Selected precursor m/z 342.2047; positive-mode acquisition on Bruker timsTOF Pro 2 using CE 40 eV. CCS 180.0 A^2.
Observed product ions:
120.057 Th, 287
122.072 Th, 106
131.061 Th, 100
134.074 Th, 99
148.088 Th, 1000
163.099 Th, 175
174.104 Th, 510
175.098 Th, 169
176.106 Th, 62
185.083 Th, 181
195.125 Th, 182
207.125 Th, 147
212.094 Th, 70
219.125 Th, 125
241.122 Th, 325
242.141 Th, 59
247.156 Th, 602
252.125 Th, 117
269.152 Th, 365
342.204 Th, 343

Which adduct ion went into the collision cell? [M+H]+. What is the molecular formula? C17H23N7O. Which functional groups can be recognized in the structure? amide, pyrrolidine, pyrimidine. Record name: N,N,4,5-tetramethyl-6-[(3R)-3-[(pyrimidin-2-yl)amino]pyrrolidin-1-yl]pyrimidine-2-carboxamide. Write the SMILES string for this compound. Cc1nc(C(=O)N(C)C)nc(N2CCC(Nc3ncccn3)C2)c1C.
